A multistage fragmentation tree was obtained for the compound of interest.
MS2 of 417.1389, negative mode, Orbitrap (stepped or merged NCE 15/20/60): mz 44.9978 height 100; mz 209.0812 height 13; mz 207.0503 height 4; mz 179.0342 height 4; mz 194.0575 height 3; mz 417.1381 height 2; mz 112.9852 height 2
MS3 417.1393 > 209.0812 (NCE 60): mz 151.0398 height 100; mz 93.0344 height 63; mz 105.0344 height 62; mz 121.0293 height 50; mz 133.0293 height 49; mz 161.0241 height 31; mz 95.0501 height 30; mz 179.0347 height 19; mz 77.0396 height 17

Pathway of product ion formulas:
C18H25O11- -(C7H12O7)-> C11H13O4-
- Note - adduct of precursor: [M+HCOO]-
- Which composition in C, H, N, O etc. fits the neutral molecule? C17H24O9
- Origin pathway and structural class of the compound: Terpenoids > Monoterpenoids > Menthane monoterpenoids
- Tentative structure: COc1cc(C=CCO)cc(OC)c1OC1OC(CO)C(O)C(O)C1O
- Can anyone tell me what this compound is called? Syringin
